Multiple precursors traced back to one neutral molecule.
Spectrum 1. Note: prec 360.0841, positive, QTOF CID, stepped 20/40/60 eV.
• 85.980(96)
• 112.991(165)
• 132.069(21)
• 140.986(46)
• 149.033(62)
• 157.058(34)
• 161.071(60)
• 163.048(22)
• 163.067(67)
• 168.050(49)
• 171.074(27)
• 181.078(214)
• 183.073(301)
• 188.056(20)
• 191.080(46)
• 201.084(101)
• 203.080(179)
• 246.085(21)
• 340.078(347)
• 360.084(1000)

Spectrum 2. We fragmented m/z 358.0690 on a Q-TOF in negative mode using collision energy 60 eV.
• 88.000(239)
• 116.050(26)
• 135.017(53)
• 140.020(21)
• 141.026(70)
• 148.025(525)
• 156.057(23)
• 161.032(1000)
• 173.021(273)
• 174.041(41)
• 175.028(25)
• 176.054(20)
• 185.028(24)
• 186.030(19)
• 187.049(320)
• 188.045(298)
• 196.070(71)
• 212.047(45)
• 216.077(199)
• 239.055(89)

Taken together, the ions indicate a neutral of 359.0768 from 360.0841 as [M+H]+, 359.0763 from 358.0690 as [M-H]-.
Formula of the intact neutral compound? C14H13ClF3N5O. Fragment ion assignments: from the [M+H]+ precursor, 340.078 C14H13ClF2N5O+, 203.080 C9H10F3N2+, 161.071 C9H9N2O+, 149.033 C5H4F3N2+, 112.991 C4H2ClN2+. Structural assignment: O=C(c1ncncc1Cl)N1CCCC(c2ncc(C(F)(F)F)[nH]2)C1.
